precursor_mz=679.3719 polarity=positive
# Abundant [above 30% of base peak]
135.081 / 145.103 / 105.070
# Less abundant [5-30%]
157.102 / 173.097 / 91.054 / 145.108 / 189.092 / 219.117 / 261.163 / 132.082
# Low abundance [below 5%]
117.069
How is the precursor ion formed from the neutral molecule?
[2M+H]+
Neutral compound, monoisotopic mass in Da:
339.1834
Proposed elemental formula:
C21H25NO3
Label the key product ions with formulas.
173.097 C12H13O+; 157.102 C12H13+; 145.103 C11H13+; 135.081 C9H11O+; 105.070 C8H9+
Marker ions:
91.054 = benzyl/tropylium
Which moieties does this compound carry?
amide; alcohol; benzene ring
SMILES:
c1cccc(C2OCCCC2C(=O)NCc2ccc(CCO)cc2)c1
Instrument:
Bruker timsTOF Pro 2
Energy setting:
60 eV
CCS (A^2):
258.3
